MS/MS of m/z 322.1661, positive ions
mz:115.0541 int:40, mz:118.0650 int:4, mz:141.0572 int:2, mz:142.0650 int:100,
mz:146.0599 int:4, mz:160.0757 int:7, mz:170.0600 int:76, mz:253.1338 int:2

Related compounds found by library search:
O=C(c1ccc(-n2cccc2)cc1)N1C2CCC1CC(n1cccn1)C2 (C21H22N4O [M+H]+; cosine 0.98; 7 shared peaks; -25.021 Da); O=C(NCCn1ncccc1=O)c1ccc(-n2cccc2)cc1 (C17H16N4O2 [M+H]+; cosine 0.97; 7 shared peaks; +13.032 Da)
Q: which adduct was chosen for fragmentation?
[M+H]+
Which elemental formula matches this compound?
C18H19N5O
Formula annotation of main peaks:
170.0600 C11H8NO+, 160.0757 C10H10NO+, 142.0650 C10H8N+
Structural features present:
amide, benzene ring, pyrrolidine
Structure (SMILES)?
O=C(c1ccc(-n2cccc2)cc1)N1CCCC1Cn1nccn1
Which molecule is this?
2-({1-[4-(1H-pyrrol-1-yl)benzoyl]pyrrolidin-2-yl}methyl)-2H-1,2,3-triazole
Instrument:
Orbitrap ID-X
Which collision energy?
NCE 60
